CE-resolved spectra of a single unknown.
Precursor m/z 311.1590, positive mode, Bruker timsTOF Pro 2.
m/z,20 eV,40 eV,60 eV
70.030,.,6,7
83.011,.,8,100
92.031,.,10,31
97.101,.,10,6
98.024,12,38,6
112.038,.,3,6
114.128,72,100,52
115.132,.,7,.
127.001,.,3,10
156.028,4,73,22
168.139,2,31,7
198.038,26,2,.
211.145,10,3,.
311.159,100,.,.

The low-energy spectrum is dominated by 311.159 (C13H22F3N2O3+), the high-energy spectrum by 83.011 (C2H2F3+).
ADDUCT: [M+H]+
FORMULA: C13H21F3N2O3
SMILES: CC1CCCC(C)N1C(=O)CCNC(=O)OCC(F)(F)F
